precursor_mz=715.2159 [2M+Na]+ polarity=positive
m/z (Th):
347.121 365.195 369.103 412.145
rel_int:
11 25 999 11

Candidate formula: C18H16F2N2O3
Formula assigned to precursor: C36H32F4N4NaO6+
Calculate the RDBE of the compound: 11
Which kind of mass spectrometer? Bruker timsTOF Pro 2
Which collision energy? 20 eV
CCS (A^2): 256.6
